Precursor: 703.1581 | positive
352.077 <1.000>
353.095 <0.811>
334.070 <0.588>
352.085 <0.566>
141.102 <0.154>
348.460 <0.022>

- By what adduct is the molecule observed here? [2M+H]+
- What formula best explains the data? C14H16F3NO4S
- MS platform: Bruker timsTOF Pro 2
- CE: 60 eV
- Collision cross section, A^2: 231.4
